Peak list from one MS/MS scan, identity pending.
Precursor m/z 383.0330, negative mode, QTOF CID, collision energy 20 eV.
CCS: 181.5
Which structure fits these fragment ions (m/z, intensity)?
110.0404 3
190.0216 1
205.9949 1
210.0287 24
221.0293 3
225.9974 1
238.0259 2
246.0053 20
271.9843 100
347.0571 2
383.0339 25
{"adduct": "[M-H]-", "formula": "C16H9ClF4N4O", "smiles": "O=C(Nc1cccc(F)c1)c1cnn(-c2ncccc2Cl)c1C(F)(F)F"}
